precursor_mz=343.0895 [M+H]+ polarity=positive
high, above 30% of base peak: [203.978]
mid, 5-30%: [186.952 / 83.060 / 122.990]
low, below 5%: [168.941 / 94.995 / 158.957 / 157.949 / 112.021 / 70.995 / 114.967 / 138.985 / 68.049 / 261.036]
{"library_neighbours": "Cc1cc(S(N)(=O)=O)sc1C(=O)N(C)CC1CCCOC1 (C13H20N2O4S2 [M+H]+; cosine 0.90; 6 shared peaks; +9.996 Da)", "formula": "C13H18N4O3S2", "precursor_ion": "C13H19N4O3S2+", "fragments": "203.978 C6H6NO3S2+; 186.952 C6H3O3S2+; 83.060 C4H7N2+", "smiles": "Cc1cc(S(N)(=O)=O)sc1C(=O)NCCCn1ccnc1C", "instrument": "Orbitrap ID-X", "collision_energy": "NCE 60%"}
